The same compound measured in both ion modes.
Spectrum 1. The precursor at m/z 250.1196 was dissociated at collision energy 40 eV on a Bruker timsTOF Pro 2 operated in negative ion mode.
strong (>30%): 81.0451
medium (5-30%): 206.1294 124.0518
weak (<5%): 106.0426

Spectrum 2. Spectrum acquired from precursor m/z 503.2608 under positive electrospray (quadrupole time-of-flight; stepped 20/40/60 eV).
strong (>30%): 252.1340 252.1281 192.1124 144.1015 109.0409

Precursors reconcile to 251.1269 from 250.1196 as [M-H]-, 251.1268 from 503.2608 as [2M+H]+.
Best-fit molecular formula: C12H17N3O3
MS2 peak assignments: from the [2M+H]+ precursor, 252.1340 C12H18N3O3+; 192.1124 C10H14N3O+; 144.1015 C7H14NO2+; 109.0409 C5H5N2O+
Any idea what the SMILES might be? Cc1c[nH]nc1C(=O)N1CCCCC1CC(=O)O
So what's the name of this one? 2-[1-(4-methyl-1H-pyrazole-3-carbonyl)piperidin-2-yl]acetic acid
